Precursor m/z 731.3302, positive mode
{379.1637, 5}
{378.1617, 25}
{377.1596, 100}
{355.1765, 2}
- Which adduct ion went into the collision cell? [2M+Na]+
- Anyone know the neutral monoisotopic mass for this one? 354.1692
- Anyone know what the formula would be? C19H22N4O3
- Determine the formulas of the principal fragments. 377.1596 C19H22N4NaO3+
- Instrument: Bruker timsTOF Pro 2
- CE: 40 eV
- Collision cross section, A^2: 262.9
